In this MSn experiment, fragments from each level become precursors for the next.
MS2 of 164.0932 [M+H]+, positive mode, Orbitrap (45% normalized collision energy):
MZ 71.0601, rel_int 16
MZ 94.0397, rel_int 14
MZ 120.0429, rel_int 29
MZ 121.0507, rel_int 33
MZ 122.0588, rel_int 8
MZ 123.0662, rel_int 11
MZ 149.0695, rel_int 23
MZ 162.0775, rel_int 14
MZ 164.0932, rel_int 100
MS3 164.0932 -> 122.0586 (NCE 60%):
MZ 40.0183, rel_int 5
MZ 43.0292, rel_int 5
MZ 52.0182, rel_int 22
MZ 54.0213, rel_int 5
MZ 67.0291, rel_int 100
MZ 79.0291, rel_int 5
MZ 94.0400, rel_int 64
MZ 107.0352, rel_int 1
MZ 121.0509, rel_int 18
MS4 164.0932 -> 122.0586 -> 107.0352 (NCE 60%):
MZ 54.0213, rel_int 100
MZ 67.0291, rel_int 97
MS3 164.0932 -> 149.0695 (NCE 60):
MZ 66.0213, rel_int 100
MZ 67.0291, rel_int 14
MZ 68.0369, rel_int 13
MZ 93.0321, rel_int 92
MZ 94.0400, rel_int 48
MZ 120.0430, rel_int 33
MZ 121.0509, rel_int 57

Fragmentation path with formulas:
C7H10N5+ -(C2H4N)-> C5H6N4+ -(CH3)-> C4H3N4+
C7H10N5+ -(CH3)-> C6H7N5+
Q: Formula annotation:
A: C7H9N5
Q: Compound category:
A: Purines and purine derivatives
Q: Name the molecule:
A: 6-dimethylaminopurine
Q: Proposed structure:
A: CN(C)c1ncnc2nc[nH]c12
